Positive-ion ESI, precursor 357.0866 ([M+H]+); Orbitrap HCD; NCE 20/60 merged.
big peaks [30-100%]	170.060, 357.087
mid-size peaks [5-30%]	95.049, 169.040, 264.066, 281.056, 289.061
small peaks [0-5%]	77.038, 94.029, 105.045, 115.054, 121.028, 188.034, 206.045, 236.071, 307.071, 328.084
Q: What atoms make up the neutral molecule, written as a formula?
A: C21H12N2O4
Q: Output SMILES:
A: c1(-c2ccco2)nc2oc3ccccc3c(=O)c2c(=O)n1-c1ccccc1
